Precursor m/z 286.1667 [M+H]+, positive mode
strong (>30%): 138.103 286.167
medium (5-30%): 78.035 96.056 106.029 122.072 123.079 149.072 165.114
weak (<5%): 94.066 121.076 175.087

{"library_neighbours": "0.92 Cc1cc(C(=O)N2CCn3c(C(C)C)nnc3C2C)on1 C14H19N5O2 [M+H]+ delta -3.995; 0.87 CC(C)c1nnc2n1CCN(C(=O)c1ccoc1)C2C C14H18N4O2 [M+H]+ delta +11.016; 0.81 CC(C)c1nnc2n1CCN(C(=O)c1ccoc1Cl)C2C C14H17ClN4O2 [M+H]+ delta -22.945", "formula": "C15H19N5O", "groups": "amide; pyridine", "smiles": "CC(C)c1nnc2n1CCN(C(=O)c1ccncc1)C2C", "instrument": "Bruker timsTOF Pro 2", "collision_energy": "20/40/60 eV combined", "ccs": "171.7"}
